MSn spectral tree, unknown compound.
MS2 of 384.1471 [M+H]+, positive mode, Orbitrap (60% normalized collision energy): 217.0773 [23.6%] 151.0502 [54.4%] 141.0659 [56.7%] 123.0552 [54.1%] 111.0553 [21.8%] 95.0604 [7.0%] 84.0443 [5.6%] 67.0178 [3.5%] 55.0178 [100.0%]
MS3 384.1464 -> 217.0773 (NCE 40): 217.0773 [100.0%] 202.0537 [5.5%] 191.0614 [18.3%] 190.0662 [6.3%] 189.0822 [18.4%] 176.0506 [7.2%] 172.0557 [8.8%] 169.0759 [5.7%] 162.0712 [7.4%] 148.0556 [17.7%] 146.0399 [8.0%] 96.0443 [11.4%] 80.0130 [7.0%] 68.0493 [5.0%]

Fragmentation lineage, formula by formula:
C19H19FN5O3+ -(C7H9N3O2)-> C12H10FN2O+
{"formula": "C19H18FN5O3", "smiles": "Cc1cc(=O)n(CC(=O)NCCn2nc(-c3ccc(F)cc3)ccc2=O)cn1"}
